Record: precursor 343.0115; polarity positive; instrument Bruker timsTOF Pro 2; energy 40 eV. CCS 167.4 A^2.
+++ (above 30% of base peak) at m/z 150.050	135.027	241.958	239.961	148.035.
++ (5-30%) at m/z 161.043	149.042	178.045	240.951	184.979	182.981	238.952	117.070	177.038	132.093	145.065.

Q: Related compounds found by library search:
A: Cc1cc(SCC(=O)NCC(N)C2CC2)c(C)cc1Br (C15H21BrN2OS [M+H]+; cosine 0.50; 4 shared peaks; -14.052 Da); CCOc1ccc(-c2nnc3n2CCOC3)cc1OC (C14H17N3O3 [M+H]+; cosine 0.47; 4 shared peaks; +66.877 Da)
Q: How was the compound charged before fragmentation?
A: [M+H]+
Q: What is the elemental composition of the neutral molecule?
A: C13H15BrN2O2S
Q: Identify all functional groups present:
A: benzene ring; pyrazole; aryl bromide
Q: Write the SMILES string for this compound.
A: Cc1cc(S(=O)(=O)n2cccn2)c(C(C)C)cc1Br
Q: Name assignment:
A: 1-[4-bromo-5-methyl-2-(propan-2-yl)benzenesulfonyl]-1H-pyrazole
